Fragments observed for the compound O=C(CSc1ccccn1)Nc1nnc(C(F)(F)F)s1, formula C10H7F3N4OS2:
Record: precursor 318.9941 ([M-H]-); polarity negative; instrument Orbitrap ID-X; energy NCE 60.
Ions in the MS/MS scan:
57.9751 (100)(CNS-) 118.0404 (34) 167.9840 (24)(C3HF3N3S-) 110.0063 (19)(C5H4NS-) 109.0012 (16) 72.9860 (7) 112.9672 (6) 245.0105 (4) 184.9452 (3)
